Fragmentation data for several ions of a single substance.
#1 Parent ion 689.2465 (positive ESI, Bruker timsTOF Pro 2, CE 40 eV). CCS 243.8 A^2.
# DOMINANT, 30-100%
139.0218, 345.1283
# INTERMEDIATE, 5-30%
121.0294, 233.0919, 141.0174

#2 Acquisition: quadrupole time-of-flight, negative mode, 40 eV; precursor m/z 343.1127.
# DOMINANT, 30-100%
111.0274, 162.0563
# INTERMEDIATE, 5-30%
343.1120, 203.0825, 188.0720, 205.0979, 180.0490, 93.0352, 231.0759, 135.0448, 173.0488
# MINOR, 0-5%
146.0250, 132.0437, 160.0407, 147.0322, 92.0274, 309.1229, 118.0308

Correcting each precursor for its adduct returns 344.1196 from 689.2465 as [2M+H]+; 344.1200 from 343.1127 as [M-H]-.
Formula	C18H20N2O3S
Fragments	from the [M-H]- precursor, 205.0979 C11H13N2O2-, 203.0825 C11H11N2O2-, 188.0720 C11H10NO2-, 162.0563 C9H8NO2-, 111.0274 C6H7S-
Smiles	CCc1ccc(C(=O)N2CCN(C(=O)c3cccc(O)c3)CC2)s1
Name	3-[4-(5-ethylthiophene-2-carbonyl)piperazine-1-carbonyl]phenol
